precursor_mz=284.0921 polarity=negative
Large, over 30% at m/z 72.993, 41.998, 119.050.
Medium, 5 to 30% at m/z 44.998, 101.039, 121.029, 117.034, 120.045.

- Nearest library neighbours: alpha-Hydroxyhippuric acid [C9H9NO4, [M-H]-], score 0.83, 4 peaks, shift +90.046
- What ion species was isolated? [M-H]-
- Formulas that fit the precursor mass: C11H16ClN5O2 (+0.4 ppm), C14H17F2NOS (-1.8 ppm), C11H15F4NO3 (+2.0 ppm), C16H15NO4 (-2.6 ppm), C6H17Cl2N9 (+3.4 ppm); 16 CHNOPSFCl formulas within 5 ppm
- Predicted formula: C16H15NO4
- Peak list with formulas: 119.050 C8H7O-; 72.993 C2HO3-; 41.998 CNO-
- Superclass/class: Benzenoids > Benzene and substituted derivatives > Benzoic acids and derivatives
- Report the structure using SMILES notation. O=C(NC(c1ccccc1)C(O)C(=O)O)c1ccccc1
- Which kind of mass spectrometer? Orbitrap ID-X
- CE: 60% (normalized)
